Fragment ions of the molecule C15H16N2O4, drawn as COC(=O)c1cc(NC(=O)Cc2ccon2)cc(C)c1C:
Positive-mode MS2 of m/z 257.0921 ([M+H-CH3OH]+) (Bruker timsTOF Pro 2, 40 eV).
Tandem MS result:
120.081   100 "C8H10N+" | 146.061   89 "C9H8NO+" | 91.054   45 | 82.029   35 "C4H4NO+" | 103.054   34 "C8H7+" | 77.039   29 "C6H5+" | 118.065   28 "C8H8N+" | 93.070   20 | 174.056   20 "C10H8NO2+" | 117.058   17 "C8H7N+" | 128.050   15 "C9H6N+"
Collision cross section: 157.8
